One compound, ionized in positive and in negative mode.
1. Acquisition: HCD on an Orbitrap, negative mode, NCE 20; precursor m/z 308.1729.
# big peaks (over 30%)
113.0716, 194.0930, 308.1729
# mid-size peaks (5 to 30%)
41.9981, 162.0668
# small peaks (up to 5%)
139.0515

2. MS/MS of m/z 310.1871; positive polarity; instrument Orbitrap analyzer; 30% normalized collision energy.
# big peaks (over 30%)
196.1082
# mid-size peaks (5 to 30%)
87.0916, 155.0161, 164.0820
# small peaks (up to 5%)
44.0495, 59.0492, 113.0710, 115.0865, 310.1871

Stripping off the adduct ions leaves 309.1802 from 308.1729 as [M-H]-, 309.1798 from 310.1871 as [M+H]+.
Give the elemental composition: C14H23N5O3. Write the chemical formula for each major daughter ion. from the [M+H]+ precursor, 196.1082 C9H14N3O2+; 164.0820 C8H10N3O+; 87.0916 C4H11N2+. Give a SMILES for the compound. COCCn1nc(C)c(NC(=O)N2CCNC(=O)C2C)c1C. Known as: N-[1-(2-methoxyethyl)-3,5-dimethyl-1H-pyrazol-4-yl]-2-methyl-3-oxopiperazine-1-carboxamide.
